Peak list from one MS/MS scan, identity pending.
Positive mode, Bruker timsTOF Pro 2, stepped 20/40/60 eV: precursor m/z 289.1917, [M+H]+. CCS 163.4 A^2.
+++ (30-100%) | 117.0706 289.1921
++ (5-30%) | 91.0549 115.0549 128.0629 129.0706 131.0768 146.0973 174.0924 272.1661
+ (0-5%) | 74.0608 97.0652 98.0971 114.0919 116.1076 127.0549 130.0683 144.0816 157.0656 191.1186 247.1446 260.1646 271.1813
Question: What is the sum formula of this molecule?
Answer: C17H24N2O2
Question: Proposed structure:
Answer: N1CCc2c(cccc2CC(=O)NC2CC(C)OC2C)C1
Question: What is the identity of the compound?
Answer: N-(2,5-dimethyloxolan-3-yl)-2-(1,2,3,4-tetrahydroisoquinolin-5-yl)acetamide
